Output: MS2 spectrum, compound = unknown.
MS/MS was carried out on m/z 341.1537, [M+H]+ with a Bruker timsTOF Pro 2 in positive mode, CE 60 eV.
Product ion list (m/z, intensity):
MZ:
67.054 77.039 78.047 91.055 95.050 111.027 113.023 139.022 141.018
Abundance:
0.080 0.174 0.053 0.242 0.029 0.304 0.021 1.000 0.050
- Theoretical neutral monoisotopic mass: 340.1457
- What's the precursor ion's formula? C16H25N2O4S+
- Which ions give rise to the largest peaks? 139.022 C7H7OS+, 111.027 C6H7S+, 91.055 C7H7+, 78.047 C6H6+, 77.039 C6H5+
- What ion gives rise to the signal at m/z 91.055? C7H7+
- Loss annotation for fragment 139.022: C9H18N2O3
- Give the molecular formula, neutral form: C16H24N2O4S
- Functional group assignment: amide, sulfone, benzene ring
- Best-matching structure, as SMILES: CCCNC(=O)C(C)NC(=O)CCS(=O)(=O)c1ccc(C)cc1
- Annotated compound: 2-[3-(4-methylbenzenesulfonyl)propanamido]-N-propylpropanamide
